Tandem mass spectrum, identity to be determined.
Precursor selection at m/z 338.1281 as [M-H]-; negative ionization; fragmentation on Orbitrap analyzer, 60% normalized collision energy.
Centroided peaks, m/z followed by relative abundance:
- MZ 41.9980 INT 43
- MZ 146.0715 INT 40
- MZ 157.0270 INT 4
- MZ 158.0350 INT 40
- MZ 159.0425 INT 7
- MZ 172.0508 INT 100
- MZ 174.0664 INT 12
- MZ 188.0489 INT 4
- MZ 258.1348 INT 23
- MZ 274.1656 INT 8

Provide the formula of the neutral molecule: C14H21N5O3S
Compound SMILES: c1(NC(=O)N2CCN(C)CC2)ccc2c(c1)N(C)S(=O)(=O)N2C
